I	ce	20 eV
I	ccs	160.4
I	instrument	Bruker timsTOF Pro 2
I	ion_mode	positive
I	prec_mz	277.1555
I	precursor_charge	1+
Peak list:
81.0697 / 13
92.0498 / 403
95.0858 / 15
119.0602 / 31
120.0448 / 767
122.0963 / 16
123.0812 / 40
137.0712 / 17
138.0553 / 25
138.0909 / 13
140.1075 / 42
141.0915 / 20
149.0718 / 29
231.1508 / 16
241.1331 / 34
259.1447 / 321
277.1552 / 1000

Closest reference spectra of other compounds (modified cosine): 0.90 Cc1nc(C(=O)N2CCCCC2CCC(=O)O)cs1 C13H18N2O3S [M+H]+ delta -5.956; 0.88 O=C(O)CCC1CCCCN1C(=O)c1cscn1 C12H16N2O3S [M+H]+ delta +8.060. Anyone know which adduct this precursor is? [M+H]+. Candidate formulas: C15H20N2O3 (+3.0 ppm), C13H22F2N2S (+3.8 ppm), C13H17FN6 (-6.0 ppm), C10H20F4N2O2 (+7.7 ppm); 14 CHNOPSFCl formulas within 10 ppm. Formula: C15H20N2O3. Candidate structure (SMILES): Cc1cccc(C(=O)N2CCCCC2CCC(=O)O)n1.
